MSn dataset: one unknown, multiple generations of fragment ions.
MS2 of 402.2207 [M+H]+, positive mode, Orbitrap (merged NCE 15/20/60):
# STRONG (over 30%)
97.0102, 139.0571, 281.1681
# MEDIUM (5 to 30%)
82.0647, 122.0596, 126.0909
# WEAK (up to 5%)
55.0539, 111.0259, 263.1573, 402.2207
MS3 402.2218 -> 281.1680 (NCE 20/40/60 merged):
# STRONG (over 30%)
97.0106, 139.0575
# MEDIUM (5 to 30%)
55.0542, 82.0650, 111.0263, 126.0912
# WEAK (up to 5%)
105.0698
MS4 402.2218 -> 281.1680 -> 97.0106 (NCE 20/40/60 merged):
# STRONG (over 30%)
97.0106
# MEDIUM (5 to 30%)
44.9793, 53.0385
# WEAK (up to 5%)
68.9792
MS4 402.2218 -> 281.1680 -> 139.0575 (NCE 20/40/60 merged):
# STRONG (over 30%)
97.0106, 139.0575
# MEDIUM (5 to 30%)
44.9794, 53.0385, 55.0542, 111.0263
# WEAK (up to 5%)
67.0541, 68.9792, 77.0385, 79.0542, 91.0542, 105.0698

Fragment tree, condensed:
C22H32N3O2S+ -(C7H7NO)-> C15H25N2OS+ -(C10H20N2O)-> C5H5S+
C22H32N3O2S+ -(C7H7NO)-> C15H25N2OS+ -(C7H14N2O)-> C8H11S+
1. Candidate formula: C22H31N3O2S
2. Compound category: Organoheterocyclic compounds > Piperidines > N-acylpiperidines
3. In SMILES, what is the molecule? C(=O)(c1[nH]c(C)cc1C)N1CCC(CC(=O)NC(c2cccs2)C(C)C)CC1
4. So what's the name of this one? 2-[1-(3,5-DIMETHYL-1H-PYRROLE-2-CARBONYL)PIPERIDIN-4-YL]-N-[2-METHYL-1-(THIOPHEN-2-YL)PROPYL]ACETAMIDE
